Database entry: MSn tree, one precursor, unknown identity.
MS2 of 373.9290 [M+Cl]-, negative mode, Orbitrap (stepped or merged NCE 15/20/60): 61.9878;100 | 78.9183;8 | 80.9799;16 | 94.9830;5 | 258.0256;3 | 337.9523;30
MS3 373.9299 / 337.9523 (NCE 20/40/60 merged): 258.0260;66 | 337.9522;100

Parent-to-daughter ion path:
C10H14BrClNO3S2-, minus ClH gives C10H13BrNO3S2-
{"formula": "C10H14BrNO3S2", "smiles": "O=S(=O)(NCC1CCOCC1)c1ccc(Br)s1"}
